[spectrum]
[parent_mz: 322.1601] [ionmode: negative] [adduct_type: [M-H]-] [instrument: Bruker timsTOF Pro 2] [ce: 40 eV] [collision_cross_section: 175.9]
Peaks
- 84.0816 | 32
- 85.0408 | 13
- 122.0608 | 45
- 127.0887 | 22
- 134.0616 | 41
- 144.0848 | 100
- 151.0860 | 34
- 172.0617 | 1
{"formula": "C16H25N3O2S", "groups": "urea; thioether; pyridine", "smiles": "c1c(C)[nH]c(=O)c(CNC(=O)N2CCSC(C(C)C)C2)c1C"}
